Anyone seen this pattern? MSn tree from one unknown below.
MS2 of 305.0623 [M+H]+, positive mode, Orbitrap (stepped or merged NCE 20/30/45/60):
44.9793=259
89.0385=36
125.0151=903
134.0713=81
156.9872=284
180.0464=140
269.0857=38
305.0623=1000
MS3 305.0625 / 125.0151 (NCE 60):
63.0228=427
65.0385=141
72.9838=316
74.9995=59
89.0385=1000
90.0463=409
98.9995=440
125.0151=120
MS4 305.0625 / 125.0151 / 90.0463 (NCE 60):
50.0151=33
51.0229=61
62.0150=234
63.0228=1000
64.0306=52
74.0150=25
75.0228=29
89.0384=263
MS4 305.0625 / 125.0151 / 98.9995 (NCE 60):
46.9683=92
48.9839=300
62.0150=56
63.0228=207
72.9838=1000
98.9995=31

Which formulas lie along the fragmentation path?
C14H14ClN4S+, minus C7H8N4S gives C7H6Cl+, minus Cl gives C7H6+
C14H14ClN4S+, minus C7H8N4S gives C7H6Cl+, minus C2H2 gives C5H4Cl+
Anyone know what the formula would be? C14H13ClN4S. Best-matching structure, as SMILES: Cc1cc(C)n2c(SCc3ccccc3Cl)nnc2n1.
